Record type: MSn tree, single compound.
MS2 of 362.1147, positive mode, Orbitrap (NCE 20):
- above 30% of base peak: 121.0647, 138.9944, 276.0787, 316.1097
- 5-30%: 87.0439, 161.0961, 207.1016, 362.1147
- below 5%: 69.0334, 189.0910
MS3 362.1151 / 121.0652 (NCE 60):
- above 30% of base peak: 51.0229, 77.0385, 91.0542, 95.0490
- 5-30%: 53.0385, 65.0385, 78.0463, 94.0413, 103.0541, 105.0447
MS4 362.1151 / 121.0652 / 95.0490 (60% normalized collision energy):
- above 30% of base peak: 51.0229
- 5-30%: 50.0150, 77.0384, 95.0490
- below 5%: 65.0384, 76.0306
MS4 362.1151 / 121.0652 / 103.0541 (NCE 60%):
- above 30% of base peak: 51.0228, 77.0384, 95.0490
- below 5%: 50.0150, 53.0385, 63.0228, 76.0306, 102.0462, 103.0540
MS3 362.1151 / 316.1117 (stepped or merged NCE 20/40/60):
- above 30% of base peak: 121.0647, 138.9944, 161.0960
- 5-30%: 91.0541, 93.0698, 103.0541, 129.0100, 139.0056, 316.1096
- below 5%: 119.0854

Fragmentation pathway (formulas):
C19H21ClNO4+, minus C11H12ClNO3 gives C8H9O+, minus C2H2 gives C6H7O+
C19H21ClNO4+, minus C11H12ClNO3 gives C8H9O+, minus H2O gives C8H7+
C19H21ClNO4+, minus CH2O2 gives C18H19ClNO2+
{"adduct": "[M+H]+", "formula": "C19H20ClNO4", "class": "Benzene and substituted derivatives / Phenoxyacetic acid derivatives", "name": "bezafibrate", "smiles": "CC(C)(Oc1ccc(CCNC(=O)c2ccc(Cl)cc2)cc1)C(=O)O"}
